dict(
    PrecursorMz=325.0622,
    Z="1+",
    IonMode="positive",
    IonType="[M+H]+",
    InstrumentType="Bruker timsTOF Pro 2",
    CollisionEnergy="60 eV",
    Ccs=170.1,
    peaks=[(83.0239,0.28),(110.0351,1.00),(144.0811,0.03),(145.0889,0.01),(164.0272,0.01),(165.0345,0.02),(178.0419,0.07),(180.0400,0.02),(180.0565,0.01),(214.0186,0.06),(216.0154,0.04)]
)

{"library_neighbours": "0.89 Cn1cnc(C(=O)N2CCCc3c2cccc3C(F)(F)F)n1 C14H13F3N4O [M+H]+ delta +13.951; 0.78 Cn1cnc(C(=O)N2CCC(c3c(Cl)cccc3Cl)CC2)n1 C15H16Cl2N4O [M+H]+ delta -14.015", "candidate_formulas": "C14H14Cl2N4O (+1.4 ppm), C13H8N8OS (+2.3 ppm), C10H17F4O3PS (-7.1 ppm), C20H11ClF2 (+9.8 ppm); 100 CHNOPSFCl formulas within 10 ppm", "formula": "C14H14Cl2N4O", "rdbe": "9", "smiles": "Cc1c(Cl)cc2c(c1Cl)CCCN2C(=O)c1ncn(C)n1"}
